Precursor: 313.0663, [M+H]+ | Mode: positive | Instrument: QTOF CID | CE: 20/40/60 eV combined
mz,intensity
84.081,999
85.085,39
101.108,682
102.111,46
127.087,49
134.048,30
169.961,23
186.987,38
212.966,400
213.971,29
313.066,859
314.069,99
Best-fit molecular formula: C12H17BrN4O. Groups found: secondary amine; urea; pyridine; piperidine; aryl bromide. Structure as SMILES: Cc1ncc(Br)cc1NC(=O)NC1CCCNC1. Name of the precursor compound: 3-(5-bromo-2-methylpyridin-3-yl)-1-[(3S)-piperidin-3-yl]urea.
